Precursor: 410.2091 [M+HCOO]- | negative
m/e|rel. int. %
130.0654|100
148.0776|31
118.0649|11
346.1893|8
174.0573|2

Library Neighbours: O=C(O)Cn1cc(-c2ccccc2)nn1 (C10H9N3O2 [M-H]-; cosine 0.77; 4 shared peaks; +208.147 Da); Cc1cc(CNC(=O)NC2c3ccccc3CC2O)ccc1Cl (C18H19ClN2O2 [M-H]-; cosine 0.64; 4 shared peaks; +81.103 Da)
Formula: C22H27N3O2
Smiles: CC(NC(=O)NC1c2ccccc2CC1O)c1cccc(N2CCCC2)c1
Instrument: Bruker timsTOF Pro 2
Collision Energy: 40 eV
Ccs: 216.5
